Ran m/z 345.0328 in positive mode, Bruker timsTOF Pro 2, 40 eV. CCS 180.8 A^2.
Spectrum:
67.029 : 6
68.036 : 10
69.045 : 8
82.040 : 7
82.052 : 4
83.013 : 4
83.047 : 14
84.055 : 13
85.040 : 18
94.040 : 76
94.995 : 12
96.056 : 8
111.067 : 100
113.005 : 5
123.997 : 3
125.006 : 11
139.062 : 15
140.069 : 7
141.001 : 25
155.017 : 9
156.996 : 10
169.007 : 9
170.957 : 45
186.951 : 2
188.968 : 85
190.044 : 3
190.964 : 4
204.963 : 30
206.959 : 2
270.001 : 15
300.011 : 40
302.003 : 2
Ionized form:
[M+H]+
Suggest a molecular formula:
C11H12N4O5S2
Canonical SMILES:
Cc1cc(S(=O)(=O)Nc2cnn(CC(N)=O)c2)sc1C(=O)O
